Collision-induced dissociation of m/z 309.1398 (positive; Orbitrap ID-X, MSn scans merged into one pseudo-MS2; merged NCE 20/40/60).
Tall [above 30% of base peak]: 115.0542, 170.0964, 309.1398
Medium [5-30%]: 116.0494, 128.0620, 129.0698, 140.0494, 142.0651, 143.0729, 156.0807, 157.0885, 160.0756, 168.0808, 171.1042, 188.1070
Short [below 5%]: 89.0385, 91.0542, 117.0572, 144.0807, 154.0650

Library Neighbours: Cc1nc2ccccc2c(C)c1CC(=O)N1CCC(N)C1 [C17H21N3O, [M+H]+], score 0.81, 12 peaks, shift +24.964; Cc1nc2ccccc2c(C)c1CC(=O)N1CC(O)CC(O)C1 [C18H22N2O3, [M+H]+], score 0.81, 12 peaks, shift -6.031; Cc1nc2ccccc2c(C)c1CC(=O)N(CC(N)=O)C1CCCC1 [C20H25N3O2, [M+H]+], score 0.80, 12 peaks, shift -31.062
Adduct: [M+H]+
Formula: C19H17FN2O
Fragments: 171.1042 C12H13N+, 170.0964 C12H12N+, 168.0808 C12H10N+, 157.0885 C11H11N+, 156.0807 C11H10N+, 143.0729 C10H9N+, 142.0651 C10H8N+, 140.0494 C10H6N+
Groups: amide; benzene ring; pyridine; aryl fluoride
Smiles: O=C(Nc1ccc(F)cc1)c1c(C)c(CC)nc2ccccc12
